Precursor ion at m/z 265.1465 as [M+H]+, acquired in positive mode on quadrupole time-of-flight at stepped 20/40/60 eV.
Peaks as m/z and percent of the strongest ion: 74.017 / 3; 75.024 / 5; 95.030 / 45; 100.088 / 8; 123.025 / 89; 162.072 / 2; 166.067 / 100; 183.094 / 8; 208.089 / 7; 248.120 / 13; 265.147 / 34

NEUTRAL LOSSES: H3N (ammonia) to 248.120
FORMULA: C13H17FN4O
SMILES: C=CCNC(N)=NCCNC(=O)c1ccc(F)cc1
